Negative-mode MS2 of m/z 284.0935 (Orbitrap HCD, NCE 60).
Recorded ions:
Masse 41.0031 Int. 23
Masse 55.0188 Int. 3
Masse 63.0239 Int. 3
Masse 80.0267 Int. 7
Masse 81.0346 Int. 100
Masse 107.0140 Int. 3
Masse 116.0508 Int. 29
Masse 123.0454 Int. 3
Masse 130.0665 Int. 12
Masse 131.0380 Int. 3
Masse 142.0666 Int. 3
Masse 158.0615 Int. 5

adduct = [M-H]-
formula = C16H15NO4
smiles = Cc1ccc(C(=O)N2CC(CC(=O)O)c3ccccc32)o1
